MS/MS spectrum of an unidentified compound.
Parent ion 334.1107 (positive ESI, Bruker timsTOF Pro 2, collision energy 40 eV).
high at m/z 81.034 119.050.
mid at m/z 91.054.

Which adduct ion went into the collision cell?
[M+H]+
Exact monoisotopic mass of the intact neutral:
333.1035
Composition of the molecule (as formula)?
C17H19NO4S
DBE:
9
Predicted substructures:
amide, benzene ring, furan
Structure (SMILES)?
Cc1ccccc1C(=O)N(Cc1ccco1)C1CCS(=O)(=O)C1
